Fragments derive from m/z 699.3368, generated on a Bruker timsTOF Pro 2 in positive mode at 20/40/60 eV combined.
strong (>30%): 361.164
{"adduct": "[2M+Na]+", "neutral_mass": "338.1743", "formula": "C19H22N4O2", "fragments": "361.164 C19H22N4NaO2+"}
